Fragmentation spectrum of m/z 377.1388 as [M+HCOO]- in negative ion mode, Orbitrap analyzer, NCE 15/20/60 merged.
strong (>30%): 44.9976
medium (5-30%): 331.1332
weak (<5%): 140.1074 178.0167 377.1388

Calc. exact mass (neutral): 332.1404. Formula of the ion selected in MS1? C18H22ClN4O3-. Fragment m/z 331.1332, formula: C17H20ClN4O-. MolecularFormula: C17H21ClN4O. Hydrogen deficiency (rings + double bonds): 9. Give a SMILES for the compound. CC(C)(C)NC(=O)C1CCN(c2cnc3cc(Cl)ccc3n2)C1.
